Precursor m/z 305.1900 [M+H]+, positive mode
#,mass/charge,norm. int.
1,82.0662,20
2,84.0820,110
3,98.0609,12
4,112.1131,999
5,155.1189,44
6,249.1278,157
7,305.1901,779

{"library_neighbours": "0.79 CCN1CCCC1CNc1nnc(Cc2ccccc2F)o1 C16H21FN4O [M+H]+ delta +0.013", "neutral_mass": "304.1821", "formula": "C14H28N2O3S", "neutral_losses": "C4H8 (butene) to 249.1278", "groups": "amide; sulfone; tertiary amine; piperidine", "smiles": "C(CS(=O)(=O)C(C)(C)C)NC(=O)C1CCCCN1CC", "instrument": "Bruker timsTOF Pro 2", "collision_energy": "stepped 20/40/60 eV", "ccs": "171.0"}
